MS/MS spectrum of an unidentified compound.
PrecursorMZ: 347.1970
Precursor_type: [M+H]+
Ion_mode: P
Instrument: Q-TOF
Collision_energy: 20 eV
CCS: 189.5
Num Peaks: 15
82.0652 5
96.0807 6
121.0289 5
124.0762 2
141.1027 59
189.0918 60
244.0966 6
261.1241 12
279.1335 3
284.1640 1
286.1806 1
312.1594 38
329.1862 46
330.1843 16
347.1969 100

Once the [M+H]+ adduct is accounted for, M = 347.1970 - 1.0073 = 346.1897 Da.
Neutral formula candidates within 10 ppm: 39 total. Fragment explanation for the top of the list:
C19H26N2O4 +1.3 ppm, 79%
C17H28F2N2OS +2.0 ppm, 67%
C13H27N6O3P +4.3 ppm, 71%
C15H22N8O2 +9.1 ppm, 61%
We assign C19H26N2O4, which fits the MS/MS peaks best (+1.3 ppm; RDBE = 8).
Can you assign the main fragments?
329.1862 C19H25N2O3+, loss of water (H2O)
312.1594 C19H22NO3+, loss of H5NO
261.1241 C14H17N2O3+, loss of C5H10O
244.0966 C14H14NO3+, loss of C5H13NO
189.0918 C12H13O2+, loss of C7H14N2O2
141.1027 C7H13N2O+, loss of C12H14O3
96.0807 C6H10N+, loss of C13H17NO4
Conclusion: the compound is NC(=O)CC1(O)CCCN(C(=O)c2cccc(OC3CCCC3)c2)C1, formula C19H26N2O4.
